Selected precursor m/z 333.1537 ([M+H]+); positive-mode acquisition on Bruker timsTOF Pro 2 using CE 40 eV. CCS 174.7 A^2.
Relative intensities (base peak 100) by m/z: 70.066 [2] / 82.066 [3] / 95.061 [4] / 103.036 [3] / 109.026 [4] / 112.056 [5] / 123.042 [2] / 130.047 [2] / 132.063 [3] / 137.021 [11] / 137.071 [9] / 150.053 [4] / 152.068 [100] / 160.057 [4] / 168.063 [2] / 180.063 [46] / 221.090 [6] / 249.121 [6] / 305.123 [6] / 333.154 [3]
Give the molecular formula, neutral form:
C14H19F3N4O2
Can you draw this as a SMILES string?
Cc1nc(C2(NC(=O)C3CN(C)CC3C(F)(F)F)CCC2)no1
